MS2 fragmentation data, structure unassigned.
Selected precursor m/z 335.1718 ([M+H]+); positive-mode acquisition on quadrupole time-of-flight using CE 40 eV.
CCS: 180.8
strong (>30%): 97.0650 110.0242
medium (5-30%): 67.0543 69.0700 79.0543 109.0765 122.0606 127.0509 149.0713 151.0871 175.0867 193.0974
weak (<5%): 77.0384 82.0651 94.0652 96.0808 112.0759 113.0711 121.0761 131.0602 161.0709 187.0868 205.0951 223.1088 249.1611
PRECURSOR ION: C16H23N4O4+
FORMULA: C16H22N4O4
RDBE: 8
GROUPS: amide
SMILES: Cc1cc(C(=O)NC(c2nc(C(C)C)no2)C2CCOCC2)no1
